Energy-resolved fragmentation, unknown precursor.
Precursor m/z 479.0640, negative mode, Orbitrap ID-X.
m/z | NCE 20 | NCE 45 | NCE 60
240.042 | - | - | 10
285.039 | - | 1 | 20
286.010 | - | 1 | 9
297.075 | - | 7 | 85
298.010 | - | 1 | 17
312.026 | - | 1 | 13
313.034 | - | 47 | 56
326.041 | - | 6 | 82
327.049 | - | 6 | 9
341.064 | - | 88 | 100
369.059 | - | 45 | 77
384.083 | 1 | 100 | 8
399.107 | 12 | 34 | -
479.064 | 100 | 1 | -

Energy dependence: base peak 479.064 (C21H19O11S-) at low CE -> 341.064 (C18H13O7-) at high CE.
Adduct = [M-H]-
Fragments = 399.107 C21H19O8-, 384.083 C20H16O8-, 369.059 C19H13O8-, 341.064 C18H13O7-
Formula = C21H20O11S
Smiles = COc1c2c(c(O)c3c(=O)c4c(OC)c(OS(=O)(=O)O)ccc4oc13)C1CCCC(C)(O2)O1
